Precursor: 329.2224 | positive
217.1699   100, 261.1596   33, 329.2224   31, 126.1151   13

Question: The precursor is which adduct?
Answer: [M+H]+
Question: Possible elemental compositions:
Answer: C20H28N2O2 (+0.1 ppm), C11H30FN6O2P (-0.2 ppm), C17H29FN2O3 (-3.3 ppm), C15H28F4N2O (+4.1 ppm), C13H25FN8O (+4.8 ppm); 12 CHNOPSFCl formulas within 5 ppm
Question: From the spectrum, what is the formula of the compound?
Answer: C20H28N2O2
Question: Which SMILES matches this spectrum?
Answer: O=C(OC1CCCC1)N1CCN(C2CC2)CC1Cc1ccccc1
Question: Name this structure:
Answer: cyclopentyl 2-benzyl-4-cyclopropylpiperazine-1-carboxylate
Question: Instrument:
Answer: Orbitrap ID-X
Question: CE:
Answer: NCE 20%
